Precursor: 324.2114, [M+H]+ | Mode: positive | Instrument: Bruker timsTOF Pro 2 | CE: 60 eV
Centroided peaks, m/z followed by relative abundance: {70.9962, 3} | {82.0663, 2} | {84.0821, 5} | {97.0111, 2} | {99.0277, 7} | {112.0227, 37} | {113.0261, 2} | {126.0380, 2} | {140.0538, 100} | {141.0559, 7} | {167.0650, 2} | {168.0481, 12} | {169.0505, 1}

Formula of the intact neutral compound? C17H29N3OS. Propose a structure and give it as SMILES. c1(CCCC(=O)NC2CCN(C(C)(C)C)CC2)csc(C)n1.
